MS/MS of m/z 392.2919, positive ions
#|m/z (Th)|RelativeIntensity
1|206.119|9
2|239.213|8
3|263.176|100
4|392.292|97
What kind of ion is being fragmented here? [M+H]+. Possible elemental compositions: C15H37N9OS (+1.1 ppm), C22H37N3O3 (+2.9 ppm), C22H37F4N (-4.1 ppm), C16H38N7O2P (+5.5 ppm); 18 CHNOPSFCl formulas within 10 ppm. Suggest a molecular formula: C22H37N3O3. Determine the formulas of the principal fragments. 263.176 C15H23N2O2+; 239.213 C14H27N2O+; 206.119 C12H16NO2+. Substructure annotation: amide, methoxy, tertiary amine, aniline nitrogen, benzene ring, piperidine. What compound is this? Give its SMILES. COc1cc(NC2CCN(C(C)C(=O)N(C(C)C)C(C)C)CC2)cc(OC)c1. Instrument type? Bruker timsTOF Pro 2. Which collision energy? 20 eV. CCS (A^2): 208.3.
